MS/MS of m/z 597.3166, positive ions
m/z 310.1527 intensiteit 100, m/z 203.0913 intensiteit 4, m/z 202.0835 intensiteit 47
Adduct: [2M+Na]+
Neutral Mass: 287.1634
Formula: C16H21N3O2
Fragments: 310.1527 C16H21N3NaO2+; 202.0835 C10H13NNaO2+
Smiles: CN(C(=O)C1CCCN(C(=O)C2CC2)C1)c1ccccn1
Instrument: Bruker timsTOF Pro 2
Collision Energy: 60 eV
Ccs: 241.0
